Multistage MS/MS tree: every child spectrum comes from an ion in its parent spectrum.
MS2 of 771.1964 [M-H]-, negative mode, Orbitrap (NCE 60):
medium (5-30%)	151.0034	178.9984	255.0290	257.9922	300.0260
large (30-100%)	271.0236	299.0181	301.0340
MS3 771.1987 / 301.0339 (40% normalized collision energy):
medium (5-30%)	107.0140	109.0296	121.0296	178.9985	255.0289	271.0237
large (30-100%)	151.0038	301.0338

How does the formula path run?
C33H39O21-, minus C18H30O14 gives C15H9O7-
What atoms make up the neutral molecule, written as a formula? C33H40O21. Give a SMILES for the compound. CC1OC(Oc2c(-c3ccc(O)c(O)c3)oc3cc(OC4OC(CO)C(O)C(O)C4O)cc(O)c3c2=O)C(O)C(O)C1OC1OC(CO)C(O)C(O)C1O.
